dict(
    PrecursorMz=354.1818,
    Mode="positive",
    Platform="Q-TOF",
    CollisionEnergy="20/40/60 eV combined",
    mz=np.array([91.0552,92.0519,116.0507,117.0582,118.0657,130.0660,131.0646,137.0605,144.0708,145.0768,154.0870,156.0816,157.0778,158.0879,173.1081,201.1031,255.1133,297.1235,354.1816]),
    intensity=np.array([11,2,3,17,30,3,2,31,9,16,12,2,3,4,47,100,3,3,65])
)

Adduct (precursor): [M+H]+. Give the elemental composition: C20H23N3O3. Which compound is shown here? N-[(2S,3R)-1-cyclopropyl-5-oxo-2-(pyridin-3-yl)pyrrolidin-3-yl]-5-ethyl-4-methylfuran-2-carboxamide. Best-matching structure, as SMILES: CCc1oc(C(=O)NC2CC(=O)N(C3CC3)C2c2cccnc2)cc1C.
